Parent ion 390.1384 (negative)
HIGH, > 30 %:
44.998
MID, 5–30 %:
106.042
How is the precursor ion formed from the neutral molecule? [M+HCOO]-
Which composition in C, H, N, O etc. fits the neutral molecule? C19H23NO3S
Peak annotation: 106.042 C7H6O-
Any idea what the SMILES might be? CCOc1ccc(CC(=O)NCC(O)(c2cccs2)C2CC2)cc1
Instrument: Orbitrap ID-X
Collision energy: 60% (normalized)
